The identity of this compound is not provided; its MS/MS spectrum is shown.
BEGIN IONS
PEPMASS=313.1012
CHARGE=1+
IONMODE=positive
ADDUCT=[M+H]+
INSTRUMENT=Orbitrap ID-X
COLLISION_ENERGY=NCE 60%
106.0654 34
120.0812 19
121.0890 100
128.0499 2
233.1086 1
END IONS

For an [M+H]+ ion, the uncharged species has mass 313.1012 - 1.0073 = 312.0939 Da.
28 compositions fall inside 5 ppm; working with C17H16N2O2S (+2.2 ppm; RDBE 11).
Taking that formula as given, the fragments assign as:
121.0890 C8H11N+, loss of C9H6NO2S
120.0812 C8H10N+, loss of C9H7NO2S
106.0654 C7H8N+, loss of C10H9NO2S
This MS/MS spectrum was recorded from Cc1ccc(NS(=O)(=O)c2cccc3cccnc23)c(C)c1, which has the formula C17H16N2O2S.
